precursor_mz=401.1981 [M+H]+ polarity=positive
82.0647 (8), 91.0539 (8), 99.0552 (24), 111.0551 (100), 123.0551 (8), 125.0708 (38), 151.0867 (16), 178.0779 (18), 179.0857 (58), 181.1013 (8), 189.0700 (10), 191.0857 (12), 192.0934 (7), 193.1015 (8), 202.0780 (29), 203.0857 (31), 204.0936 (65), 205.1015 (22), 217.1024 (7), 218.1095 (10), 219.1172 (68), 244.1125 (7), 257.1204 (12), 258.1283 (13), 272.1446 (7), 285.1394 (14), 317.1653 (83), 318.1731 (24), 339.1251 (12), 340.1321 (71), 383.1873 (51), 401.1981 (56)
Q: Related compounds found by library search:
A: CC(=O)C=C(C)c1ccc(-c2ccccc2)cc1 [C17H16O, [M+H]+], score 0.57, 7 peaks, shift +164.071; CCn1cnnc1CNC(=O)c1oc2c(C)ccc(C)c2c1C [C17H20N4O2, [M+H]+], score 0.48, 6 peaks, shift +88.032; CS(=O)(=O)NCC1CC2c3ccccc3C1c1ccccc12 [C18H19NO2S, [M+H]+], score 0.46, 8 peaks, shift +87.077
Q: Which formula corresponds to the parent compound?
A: C24H24N4O2
Q: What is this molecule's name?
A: SHIN1
Q: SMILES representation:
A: Cc1[nH]nc2c1C(c1cc(CO)cc(-c3ccccc3)c1)(C(C)C)C(C#N)=C(N)O2
Q: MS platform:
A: Orbitrap ID-X, MSn scans merged into one pseudo-MS2
Q: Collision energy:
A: merged NCE 20/30/40/60
